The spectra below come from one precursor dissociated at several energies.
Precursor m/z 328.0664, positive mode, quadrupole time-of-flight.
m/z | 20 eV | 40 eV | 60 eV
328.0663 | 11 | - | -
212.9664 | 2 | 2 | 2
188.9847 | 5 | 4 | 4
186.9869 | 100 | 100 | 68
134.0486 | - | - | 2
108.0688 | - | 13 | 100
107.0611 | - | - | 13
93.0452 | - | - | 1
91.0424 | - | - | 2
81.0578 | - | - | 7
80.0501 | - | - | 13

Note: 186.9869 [C6H8BrN2+] is the top peak at low CE, replaced by 108.0688 [C6H8N2+] once the energy is high.
Adduct	[M+H]+
Fragments	186.9869 C6H8BrN2+; 108.0688 C6H8N2+; 107.0611 C6H7N2+; 80.0501 C5H6N+
Formula	C13H18BrN3O2
Smiles	COCC1(NC(=O)Nc2ccnc(C)c2Br)CCC1
